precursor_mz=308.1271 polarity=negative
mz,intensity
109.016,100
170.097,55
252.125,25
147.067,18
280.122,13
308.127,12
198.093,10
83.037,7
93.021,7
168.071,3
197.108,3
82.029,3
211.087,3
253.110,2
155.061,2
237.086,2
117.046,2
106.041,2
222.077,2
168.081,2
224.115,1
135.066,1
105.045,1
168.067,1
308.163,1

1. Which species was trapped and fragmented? [M-H]-
2. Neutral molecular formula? C15H15N7O
3. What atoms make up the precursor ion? C15H14N7O-
4. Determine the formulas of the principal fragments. 109.016 C3HN4O-; 93.021 C3HN4-; 83.037 C2H3N4-
5. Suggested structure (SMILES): Cc1ccc(-n2nnc(C(=O)Nc3nnc[nH]3)c2C2CC2)cc1
6. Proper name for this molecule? 5-cyclopropyl-1-(4-methylphenyl)-N-(4H-1,2,4-triazol-3-yl)-1H-1,2,3-triazole-4-carboxamide
7. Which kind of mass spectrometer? Bruker timsTOF Pro 2
8. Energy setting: stepped 20/40/60 eV
9. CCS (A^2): 179.0
